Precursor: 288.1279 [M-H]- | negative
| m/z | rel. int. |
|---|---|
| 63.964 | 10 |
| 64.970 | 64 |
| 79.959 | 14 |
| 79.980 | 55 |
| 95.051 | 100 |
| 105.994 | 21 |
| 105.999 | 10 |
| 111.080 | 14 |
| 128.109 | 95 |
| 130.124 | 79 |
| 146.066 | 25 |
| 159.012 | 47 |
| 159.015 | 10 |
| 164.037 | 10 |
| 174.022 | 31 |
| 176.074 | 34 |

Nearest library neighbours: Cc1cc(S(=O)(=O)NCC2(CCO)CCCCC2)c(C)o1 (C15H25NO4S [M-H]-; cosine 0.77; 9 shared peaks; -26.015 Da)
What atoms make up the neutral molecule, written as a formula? C13H23NO4S
RDB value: 3
Substructures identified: alcohol; sulfonamide; furan
Structure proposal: Cc1cc(S(=O)(=O)NC(CCO)C(C)(C)C)c(C)o1
Instrument: Bruker timsTOF Pro 2
Energy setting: 40 eV
Collision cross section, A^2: 166.1
